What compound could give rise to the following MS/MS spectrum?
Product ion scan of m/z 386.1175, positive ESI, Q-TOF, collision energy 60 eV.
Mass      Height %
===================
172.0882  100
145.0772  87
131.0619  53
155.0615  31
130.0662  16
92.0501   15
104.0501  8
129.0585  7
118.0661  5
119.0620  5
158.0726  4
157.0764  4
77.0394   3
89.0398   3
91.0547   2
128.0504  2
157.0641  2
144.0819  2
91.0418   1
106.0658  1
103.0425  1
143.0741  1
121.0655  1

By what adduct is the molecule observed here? [M+H]+. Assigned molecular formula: C19H19N3O4S. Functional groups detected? ester, methoxy, sulfonamide, benzene ring, pyrazole. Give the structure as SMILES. COC(=O)Cc1ccc(S(=O)(=O)Nc2cc(C)nn2-c2ccccc2)cc1. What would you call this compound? methyl 2-{4-[(3-methyl-1-phenyl-1H-pyrazol-5-yl)sulfamoyl]phenyl}acetate.
